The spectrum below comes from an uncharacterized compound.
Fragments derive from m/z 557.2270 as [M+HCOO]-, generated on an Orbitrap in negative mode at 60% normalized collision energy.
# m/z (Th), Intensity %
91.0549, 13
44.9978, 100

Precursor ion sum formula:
C30H32F3N2O5-
Fragment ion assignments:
91.0549 C7H7-
m/z 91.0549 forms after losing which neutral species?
C23H25F3N2O5
Top-ranked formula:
C29H31F3N2O3
RDB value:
14
Which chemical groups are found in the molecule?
amide; methoxy; tertiary amine; benzene ring; trifluoromethyl
Identify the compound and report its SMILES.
CNC(=O)C(c1ccccc1)N1CCc2cc(OC)c(OC)cc2C1CCc1ccc(C(F)(F)F)cc1
Name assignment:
Almorexant
